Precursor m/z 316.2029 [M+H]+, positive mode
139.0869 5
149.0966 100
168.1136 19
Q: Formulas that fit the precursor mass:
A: C10H27ClFN7O (+2.1 ppm), C18H25N3O2 (+3.0 ppm), C12H27F2N3O4 (-4.2 ppm), C15H26F5N (-9.3 ppm); 19 CHNOPSFCl formulas within 10 ppm
Q: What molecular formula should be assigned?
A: C18H25N3O2
Q: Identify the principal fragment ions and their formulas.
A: 168.1136 C8H14N3O+; 149.0966 C10H13O+; 139.0869 C7H11N2O+
Q: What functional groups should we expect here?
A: methoxy, secondary amine, benzene ring, imidazole
Q: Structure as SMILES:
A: COc1ccc(C(C)NCC2CCOC2c2ncc[nH]2)cc1C
Q: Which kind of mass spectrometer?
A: Bruker timsTOF Pro 2
Q: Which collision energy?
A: 20 eV
Q: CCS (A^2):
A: 178.2
